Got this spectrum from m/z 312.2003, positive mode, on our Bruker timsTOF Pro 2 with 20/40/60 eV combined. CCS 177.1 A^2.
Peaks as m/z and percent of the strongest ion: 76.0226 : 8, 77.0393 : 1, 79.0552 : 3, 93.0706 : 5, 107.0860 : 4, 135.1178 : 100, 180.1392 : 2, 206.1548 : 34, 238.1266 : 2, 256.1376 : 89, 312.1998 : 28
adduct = [M+H]+
neutral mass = 311.1919
precursor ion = C17H30NO2S+
formula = C17H29NO2S
groups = amide
smiles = CC(C)(C)S(=O)CCNC(=O)C12CC3CC(CC(C3)C1)C2
